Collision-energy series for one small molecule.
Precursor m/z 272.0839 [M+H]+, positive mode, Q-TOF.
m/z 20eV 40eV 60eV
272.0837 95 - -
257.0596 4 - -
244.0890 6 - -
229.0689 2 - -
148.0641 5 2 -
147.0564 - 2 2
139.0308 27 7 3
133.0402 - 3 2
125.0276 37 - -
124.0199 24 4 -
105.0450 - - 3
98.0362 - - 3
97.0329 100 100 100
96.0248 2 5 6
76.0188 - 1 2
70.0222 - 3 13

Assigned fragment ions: 97.0329 C5H4FN+
Formula: C14H10FN3O2
Structure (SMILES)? COc1ccc(-c2noc(-c3ccncc3F)n2)cc1
